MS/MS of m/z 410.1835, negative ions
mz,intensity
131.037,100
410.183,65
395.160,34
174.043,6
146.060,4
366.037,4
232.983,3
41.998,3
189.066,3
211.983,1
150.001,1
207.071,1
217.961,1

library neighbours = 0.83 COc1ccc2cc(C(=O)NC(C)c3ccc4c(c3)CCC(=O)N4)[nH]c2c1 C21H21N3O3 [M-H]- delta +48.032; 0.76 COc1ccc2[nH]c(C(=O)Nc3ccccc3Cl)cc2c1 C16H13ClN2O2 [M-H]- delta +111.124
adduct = [M-H]-
candidate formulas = C21H25N5O4 (+0.3 ppm), C18H29ClF3N3O2 (+1.8 ppm), C14H22F5N9 (-2.6 ppm), C22H21N9 (-3.0 ppm); 44 CHNOPSFCl formulas within 5 ppm
formula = C21H25N5O4
fragments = 395.160 C20H21N5O4-
neutral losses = CH3 (a methyl radical) to 395.160
diagnostic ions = 41.998 = cyanate
smiles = COc1ccc2cc(C(=O)NC3CCN(c4cn(C)c(=O)n(C)c4=O)CC3)[nH]c2c1
instrument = Orbitrap ID-X
collision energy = stepped or merged NCE 20/45/60
